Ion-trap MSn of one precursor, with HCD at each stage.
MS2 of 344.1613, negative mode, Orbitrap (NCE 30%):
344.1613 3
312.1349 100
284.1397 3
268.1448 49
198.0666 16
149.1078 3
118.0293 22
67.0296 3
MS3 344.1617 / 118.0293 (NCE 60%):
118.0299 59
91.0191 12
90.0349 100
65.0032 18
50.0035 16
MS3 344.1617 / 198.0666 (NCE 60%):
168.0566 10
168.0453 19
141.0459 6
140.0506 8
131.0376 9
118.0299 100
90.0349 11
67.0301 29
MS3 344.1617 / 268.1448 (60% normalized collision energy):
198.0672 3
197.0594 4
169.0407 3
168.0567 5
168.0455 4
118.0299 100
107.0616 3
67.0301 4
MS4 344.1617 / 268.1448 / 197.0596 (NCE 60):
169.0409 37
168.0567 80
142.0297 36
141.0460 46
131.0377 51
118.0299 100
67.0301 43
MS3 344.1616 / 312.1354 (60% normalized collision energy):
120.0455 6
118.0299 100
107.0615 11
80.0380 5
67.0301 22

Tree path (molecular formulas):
C18H22N3O4-, minus C11H18N2O3 gives C7H4NO-
C18H22N3O4-, minus C7H14O3 gives C11H8N3O-
C18H22N3O4-, minus C2H4O3 gives C16H18N3O-, minus C5H11 gives C11H7N3O-
C18H22N3O4-, minus CH4O gives C17H18N3O3-
Adduct	[M-H]-
Formula	C18H23N3O4
Smiles	COC(=O)C(NC(=O)c1ccnn1C(CC)CC)c1cccc(O)c1
